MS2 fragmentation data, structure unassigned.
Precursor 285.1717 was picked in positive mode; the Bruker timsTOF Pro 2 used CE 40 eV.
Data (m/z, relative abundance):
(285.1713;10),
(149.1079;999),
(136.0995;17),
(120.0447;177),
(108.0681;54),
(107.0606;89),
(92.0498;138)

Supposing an [M+H]+ ion, M works out to 285.1717 - 1.0073 = 284.1644 Da.
How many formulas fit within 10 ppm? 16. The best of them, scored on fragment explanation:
C13H21FN4O2 -1.5 ppm, 100%
C16H20N4O +2.5 ppm, 100%
C14H25N2O2P -3.3 ppm, 100%
C9H17FN10 +7.9 ppm, 100%
Candidates C16H20N4O and C9H17FN10 share identical fragment coverage; final call C16H20N4O (+2.5 ppm, RDBE 9).
Explained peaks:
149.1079 C9H13N2+, loss of C7H8N2O
120.0447 C7H6NO+, loss of C9H15N3
108.0681 C6H8N2+, loss of C10H13N2O
107.0606 C6H7N2+, loss of C10H14N2O
92.0498 C6H6N+, loss of C10H15N3O
Substructure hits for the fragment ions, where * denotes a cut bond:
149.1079 *CCc1cn2c(n1)CCCC2
120.0447 *C(=O)c1ccc(C)nc1
92.0498 *c1ccc(C)nc1
Verdict: Cc1ccc(C(=O)NCCc2cn3c(n2)CCCC3)cn1 (formula C16H20N4O).
